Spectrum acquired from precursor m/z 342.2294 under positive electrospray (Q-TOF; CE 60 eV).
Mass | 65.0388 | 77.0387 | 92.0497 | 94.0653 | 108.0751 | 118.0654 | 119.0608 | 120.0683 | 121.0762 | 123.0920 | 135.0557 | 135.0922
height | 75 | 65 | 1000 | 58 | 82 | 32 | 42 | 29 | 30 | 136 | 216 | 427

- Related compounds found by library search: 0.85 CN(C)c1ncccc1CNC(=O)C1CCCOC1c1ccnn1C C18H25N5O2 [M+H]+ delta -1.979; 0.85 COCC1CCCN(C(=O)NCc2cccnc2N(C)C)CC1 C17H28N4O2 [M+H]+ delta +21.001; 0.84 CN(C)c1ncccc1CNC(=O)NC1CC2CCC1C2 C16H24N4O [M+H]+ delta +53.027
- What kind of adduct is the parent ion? [M+H]+
- Formula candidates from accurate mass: C19H27N5O (+1.7 ppm), C13H29F2N5O3 (-5.0 ppm), C16H31N5OS (-8.2 ppm); 18 CHNOPSFCl formulas within 10 ppm
- What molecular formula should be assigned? C19H27N5O
- Total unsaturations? 9
- What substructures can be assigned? amide; pyridine; pyrazole
- Inferred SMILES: C(NC(=O)c1cc(C2CC2)nn1C(C)(C)C)c1cccnc1N(C)C
